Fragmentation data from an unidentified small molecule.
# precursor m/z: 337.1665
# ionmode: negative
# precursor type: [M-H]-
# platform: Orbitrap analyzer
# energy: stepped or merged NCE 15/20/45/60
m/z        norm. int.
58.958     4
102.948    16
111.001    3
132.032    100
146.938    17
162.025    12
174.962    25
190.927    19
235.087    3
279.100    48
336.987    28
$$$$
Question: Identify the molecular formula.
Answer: C19H22N4O2
Question: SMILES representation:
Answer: CN(C)Cc1noc2ccc(NC(=O)NCCc3ccccc3)cc12
